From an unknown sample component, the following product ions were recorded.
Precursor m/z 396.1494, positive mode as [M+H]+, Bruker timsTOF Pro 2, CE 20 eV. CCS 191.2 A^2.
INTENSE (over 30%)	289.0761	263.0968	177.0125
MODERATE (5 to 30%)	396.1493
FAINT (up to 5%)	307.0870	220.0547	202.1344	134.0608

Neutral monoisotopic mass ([M+H]+): 396.1494 - 1.0073 = 395.1421 Da
Of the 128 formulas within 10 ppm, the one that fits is C20H21N5O2S (+1.3 ppm, RDBE 13).
Diagnostic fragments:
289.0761 C13H13N4O2S+, loss of C7H9N
263.0968 C12H15N4OS+, loss of C8H7NO
177.0125 C8H5N2OS+, loss of C12H17N3O
134.0608 C8H8NO+, loss of C12H14N4OS
Formula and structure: C20H21N5O2S; c12ncc(C(=O)N3CCN(C(=O)Nc4cccc(C)c4)CC3)cc1c(C)ns2
